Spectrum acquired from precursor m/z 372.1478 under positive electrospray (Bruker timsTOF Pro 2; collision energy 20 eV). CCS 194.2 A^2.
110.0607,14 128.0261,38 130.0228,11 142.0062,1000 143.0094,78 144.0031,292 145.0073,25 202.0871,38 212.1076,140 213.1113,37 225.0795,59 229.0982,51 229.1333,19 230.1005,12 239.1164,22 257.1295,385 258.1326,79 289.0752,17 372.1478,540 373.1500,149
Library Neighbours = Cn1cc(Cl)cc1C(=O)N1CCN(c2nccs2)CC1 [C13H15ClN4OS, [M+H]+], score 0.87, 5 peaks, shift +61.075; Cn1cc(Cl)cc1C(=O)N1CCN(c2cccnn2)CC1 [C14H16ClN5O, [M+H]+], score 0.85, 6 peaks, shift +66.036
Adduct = [M+H]+
Neutral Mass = 371.1401
Formula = C20H22ClN3O2
Fragments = 225.0795 C11H14ClN2O+, 212.1076 C14H14NO+, 142.0062 C6H5ClNO+
Groups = amide; methoxy; benzene ring; indole; piperidine; aryl chloride
Name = 3-[1-(4-chloro-1-methyl-1H-pyrrole-2-carbonyl)piperidin-4-yl]-5-methoxy-1H-indole
Smiles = c12ccc(OC)cc1c(C1CCN(C(=O)c3cc(Cl)cn3C)CC1)c[nH]2
